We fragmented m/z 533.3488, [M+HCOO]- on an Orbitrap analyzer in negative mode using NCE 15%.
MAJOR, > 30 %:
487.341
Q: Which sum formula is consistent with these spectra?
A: C30H48O5
Q: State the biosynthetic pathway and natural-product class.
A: Terpenoids / Triterpenoids / Ursane and Taraxastane triterpenoids
Q: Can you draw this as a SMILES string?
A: CC1CCC2(C(=O)O)CCC3(C)C(=CCC4C5(C)CC(O)C(O)C(C)(CO)C5CCC43C)C2C1C
Q: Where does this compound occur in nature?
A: Centella asiatica, Shorea robusta and others
